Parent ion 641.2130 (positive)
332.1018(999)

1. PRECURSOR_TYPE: [2M+Na]+
2. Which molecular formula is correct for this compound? C17H15N3O3
3. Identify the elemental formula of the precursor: C34H30N6NaO6+
4. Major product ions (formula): 332.1018 C17H15N3NaO3+
5. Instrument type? Bruker timsTOF Pro 2
6. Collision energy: 20/40/60 eV combined
7. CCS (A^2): 251.8
